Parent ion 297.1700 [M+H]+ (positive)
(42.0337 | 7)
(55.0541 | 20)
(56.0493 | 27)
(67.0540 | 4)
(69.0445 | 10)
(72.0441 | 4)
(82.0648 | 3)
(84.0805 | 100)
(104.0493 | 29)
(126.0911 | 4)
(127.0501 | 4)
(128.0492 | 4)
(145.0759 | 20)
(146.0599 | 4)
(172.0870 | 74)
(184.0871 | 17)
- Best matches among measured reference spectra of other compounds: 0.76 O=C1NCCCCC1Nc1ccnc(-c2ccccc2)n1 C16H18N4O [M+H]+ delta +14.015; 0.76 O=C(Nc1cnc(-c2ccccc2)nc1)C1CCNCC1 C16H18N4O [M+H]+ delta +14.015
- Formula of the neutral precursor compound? C17H20N4O
- What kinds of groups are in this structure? amide; benzene ring; piperidine; pyrimidine
- Give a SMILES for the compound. CC(=O)N1CCC(Nc2cc(-c3ccccc3)ncn2)CC1
- MS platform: Orbitrap ID-X
- Collision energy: NCE 60%
